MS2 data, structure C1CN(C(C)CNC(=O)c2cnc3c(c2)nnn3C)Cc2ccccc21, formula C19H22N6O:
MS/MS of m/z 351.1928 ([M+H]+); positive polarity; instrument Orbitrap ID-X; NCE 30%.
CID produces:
[107.060,141] C6H7N2+
[133.039,594]
[134.096,239] C9H12N+
[161.046,41] C7H5N4O+
[174.127,21] C12H16N+
[190.097,675]
[218.104,999] C10H12N5O+
[351.193,32] C19H23N6O+
